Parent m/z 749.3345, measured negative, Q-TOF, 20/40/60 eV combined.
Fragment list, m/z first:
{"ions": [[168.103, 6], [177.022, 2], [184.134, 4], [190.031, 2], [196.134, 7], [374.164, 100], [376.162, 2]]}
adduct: [2M-H]-
formula: C20H26ClN3O2
fragments: 374.164 C20H25ClN3O2-, 196.134 C11H18NO2-, 168.103 C9H14NO2-
smiles: CCN(Cc1c[nH]nc1-c1cccc(Cl)c1)CC1CCC(C(=O)O)CC1
